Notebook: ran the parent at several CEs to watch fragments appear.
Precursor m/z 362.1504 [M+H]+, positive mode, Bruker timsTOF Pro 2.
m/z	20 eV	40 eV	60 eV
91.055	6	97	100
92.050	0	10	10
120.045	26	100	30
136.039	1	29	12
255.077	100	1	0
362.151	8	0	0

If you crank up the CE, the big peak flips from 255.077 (C14H11N2O3+) to 91.055 (C7H7+).
Formula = C21H19N3O3
Smiles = Cc1cc(=O)[nH]cc1C(=O)Nc1ccc(C(=O)NCc2ccccc2)cc1
